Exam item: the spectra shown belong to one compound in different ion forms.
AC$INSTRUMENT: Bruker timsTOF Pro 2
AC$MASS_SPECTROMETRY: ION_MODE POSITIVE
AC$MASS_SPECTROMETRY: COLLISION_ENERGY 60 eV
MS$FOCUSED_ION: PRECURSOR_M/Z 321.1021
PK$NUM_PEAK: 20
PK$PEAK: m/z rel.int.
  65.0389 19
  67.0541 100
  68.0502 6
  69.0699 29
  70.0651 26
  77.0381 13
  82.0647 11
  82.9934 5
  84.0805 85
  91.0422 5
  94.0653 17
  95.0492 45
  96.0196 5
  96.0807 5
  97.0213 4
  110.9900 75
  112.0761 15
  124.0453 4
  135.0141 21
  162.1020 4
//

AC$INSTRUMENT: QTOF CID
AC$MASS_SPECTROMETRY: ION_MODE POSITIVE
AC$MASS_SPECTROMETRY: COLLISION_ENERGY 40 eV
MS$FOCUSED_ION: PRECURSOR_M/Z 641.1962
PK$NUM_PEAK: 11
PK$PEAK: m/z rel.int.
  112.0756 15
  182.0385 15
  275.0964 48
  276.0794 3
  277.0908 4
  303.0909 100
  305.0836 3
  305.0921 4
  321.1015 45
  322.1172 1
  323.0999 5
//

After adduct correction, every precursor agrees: 320.0948 from 321.1021 as [M+H]+, 320.0945 from 641.1962 as [2M+H]+.
{"formula": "C14H16N4O3S", "fragments": "from the [2M+H]+ precursor, 321.1015 C14H17N4O3S+, 303.0909 C14H15N4O2S+, 275.0964 C13H15N4OS+, 182.0385 C7H8N3OS+, 112.0756 C6H10NO+", "smiles": "O=C1CCCCC(C(=O)NCc2noc(-c3cccs3)n2)N1"}
